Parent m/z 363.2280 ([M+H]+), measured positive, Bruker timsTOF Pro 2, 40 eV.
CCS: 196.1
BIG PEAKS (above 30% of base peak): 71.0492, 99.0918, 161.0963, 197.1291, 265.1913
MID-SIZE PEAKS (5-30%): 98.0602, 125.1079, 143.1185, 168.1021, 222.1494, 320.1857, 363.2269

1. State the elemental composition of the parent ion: C20H31N2O4+
2. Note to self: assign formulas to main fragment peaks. 265.1913 C15H25N2O2+; 197.1291 C10H17N2O2+; 161.0963 C11H13O+; 99.0918 C5H11N2+; 71.0492 C4H7O+
3. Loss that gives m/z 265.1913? C5H6O2
4. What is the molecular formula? C20H30N2O4
5. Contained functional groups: amide, alcohol, tertiary amine, benzene ring, piperazine
6. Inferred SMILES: C1CN(CC(O)COc2ccc(CC)cc2)CCN1C(=O)C1CCCO1
7. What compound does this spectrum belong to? 1-(4-ethylphenoxy)-3-[4-(oxolane-2-carbonyl)piperazin-1-yl]propan-2-ol
